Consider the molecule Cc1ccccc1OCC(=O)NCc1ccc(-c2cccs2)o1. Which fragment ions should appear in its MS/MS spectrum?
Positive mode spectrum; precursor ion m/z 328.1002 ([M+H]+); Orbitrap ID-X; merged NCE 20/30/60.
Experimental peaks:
MAJOR [>30%]: m/z 163.021 [C9H7OS+]
MODERATE [5-30%]: m/z 91.054 [C7H7+]; 110.990; 135.026 [C8H7S+]
MINOR [<5%]: m/z 134.018 [C8H6S+]
